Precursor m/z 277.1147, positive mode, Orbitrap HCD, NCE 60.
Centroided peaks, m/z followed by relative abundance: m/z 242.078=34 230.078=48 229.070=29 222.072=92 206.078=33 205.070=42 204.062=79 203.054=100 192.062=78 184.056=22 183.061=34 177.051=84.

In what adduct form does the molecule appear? [M+H]+
Top-ranked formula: C15H14F2N2O
Key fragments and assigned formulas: 222.072 C12H10F2NO+, 204.062 C12H8F2N+, 203.054 C12H7F2N+
Exam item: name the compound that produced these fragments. rac-(2R,3S)-2-[5-(3,5-difluorophenyl)pyridin-3-yl]oxolan-3-amine
Compound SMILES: NC1CCOC1c1cncc(-c2cc(F)cc(F)c2)c1
